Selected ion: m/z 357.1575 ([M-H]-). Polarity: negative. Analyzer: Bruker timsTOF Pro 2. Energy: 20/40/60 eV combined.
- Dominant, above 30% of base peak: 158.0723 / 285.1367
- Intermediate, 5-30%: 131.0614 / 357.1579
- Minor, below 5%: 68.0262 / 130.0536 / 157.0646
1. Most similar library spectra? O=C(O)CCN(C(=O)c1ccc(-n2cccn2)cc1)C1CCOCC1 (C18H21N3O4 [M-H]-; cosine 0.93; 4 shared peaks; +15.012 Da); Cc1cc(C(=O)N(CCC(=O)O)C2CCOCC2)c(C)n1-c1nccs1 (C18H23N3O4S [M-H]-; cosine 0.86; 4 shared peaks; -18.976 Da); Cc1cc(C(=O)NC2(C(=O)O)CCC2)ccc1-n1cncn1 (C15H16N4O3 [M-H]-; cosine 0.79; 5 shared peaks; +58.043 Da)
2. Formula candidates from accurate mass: C15H23FN4O5 (-1.3 ppm), C18H22N4O4 (+1.9 ppm), C11H27FN6O2S2 (+7.5 ppm), C18H27FO4S (+9.4 ppm), C15H32Cl2N2OS (+9.9 ppm); 66 CHNOPSFCl formulas within 10 ppm
3. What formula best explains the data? C18H22N4O4
4. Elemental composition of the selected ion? C18H21N4O4-
5. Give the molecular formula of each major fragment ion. 285.1367 C15H17N4O2-; 158.0723 C9H8N3-; 68.0262 C2H2N3-
6. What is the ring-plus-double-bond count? 10
7. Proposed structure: Cc1cc(-n2cncn2)ccc1C(=O)N(CCC(=O)O)C1CCOCC1
